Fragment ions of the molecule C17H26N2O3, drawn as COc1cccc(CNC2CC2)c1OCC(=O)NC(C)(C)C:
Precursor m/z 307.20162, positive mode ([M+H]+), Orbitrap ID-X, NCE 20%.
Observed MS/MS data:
strong (>30%): 194.08068 307.20147
medium (5-30%): 137.05928 250.14345
